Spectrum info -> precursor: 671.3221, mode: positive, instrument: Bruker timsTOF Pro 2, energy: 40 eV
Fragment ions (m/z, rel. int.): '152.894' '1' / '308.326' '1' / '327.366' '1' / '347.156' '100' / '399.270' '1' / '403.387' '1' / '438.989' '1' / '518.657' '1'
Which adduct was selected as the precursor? [2M+Na]+. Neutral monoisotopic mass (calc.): 324.1661. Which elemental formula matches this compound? C14H23F3N2O3.
